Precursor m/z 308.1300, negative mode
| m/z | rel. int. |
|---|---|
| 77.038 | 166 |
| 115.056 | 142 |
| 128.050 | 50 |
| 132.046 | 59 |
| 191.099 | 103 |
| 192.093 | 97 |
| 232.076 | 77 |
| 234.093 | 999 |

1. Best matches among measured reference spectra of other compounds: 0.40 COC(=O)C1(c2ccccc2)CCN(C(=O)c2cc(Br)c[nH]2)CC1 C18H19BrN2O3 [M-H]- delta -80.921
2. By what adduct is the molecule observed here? [M-H]-
3. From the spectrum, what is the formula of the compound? C19H19NO3
4. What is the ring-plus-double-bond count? 11
5. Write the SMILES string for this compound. CCC1c2ccccc2CCN1C(=O)c1cccc(C(=O)O)c1
6. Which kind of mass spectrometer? Bruker timsTOF Pro 2
7. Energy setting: 60 eV
8. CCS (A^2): 182.2
